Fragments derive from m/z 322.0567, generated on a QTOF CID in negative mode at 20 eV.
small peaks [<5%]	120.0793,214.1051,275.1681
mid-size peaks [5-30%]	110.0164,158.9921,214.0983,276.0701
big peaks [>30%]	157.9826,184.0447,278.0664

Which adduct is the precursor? [M-H]-
Exact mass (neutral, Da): 323.0628
Precursor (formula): C15H13FNO4S-
Which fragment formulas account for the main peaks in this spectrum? 278.0664 C14H13FNO2S-, 158.9921 C6H4FO2S-
Peak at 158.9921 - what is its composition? C6H4FO2S-
So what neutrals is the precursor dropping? CO2 (carbon dioxide) to 278.0664
Elemental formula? C15H14FNO4S
What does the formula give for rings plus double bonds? 9
Substructures: carboxylic acid, aniline nitrogen, sulfonamide, benzene ring, aryl fluoride
Structure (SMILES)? Cc1ccc(N(C)S(=O)(=O)c2ccc(F)c(C(=O)O)c2)cc1
